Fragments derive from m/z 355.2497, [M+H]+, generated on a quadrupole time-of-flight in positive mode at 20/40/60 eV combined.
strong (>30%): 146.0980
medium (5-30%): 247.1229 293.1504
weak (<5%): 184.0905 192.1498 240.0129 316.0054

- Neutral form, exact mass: 354.2420
- Which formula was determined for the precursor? C21H31N4O+
- Note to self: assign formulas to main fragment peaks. 293.1504 C18H19N3O+; 247.1229 C17H15N2+; 146.0980 C10H12N+
- Annotate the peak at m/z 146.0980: C10H12N+
- If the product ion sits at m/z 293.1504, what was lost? C3H12N
- Determine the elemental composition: C21H30N4O
- How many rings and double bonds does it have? 9
- What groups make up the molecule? secondary amine, aniline nitrogen, benzene ring, pyrazole
- Common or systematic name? N-{[(2S,3R)-2-(1,3,5-trimethyl-1H-pyrazol-4-yl)oxolan-3-yl]methyl}-2,3,4,5-tetrahydro-1H-1-benzazepin-5-amine
- Give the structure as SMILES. Cc1nn(C)c(C)c1C1OCCC1CNC1CCCNc2ccccc21
